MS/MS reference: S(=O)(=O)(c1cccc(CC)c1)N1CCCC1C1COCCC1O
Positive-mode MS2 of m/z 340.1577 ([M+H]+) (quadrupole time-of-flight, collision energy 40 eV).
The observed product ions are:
Ion m/z: 77.0388, 79.0545, 83.0731, 103.0543, 105.0702, 110.0964, 122.0956, 123.0782, 134.0972, 136.1121, 169.0320, 238.0904
height: 32, 103, 92, 49, 999, 28, 37, 30, 33, 71, 162, 151
ann: C6H5+, C6H7+, C5H9N+, C8H7+, C8H9+, C7H12N+, C8H12N+, -, C9H12N+, C9H14N+, C8H9O2S+, C12H16NO2S+
CCS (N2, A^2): 175.1
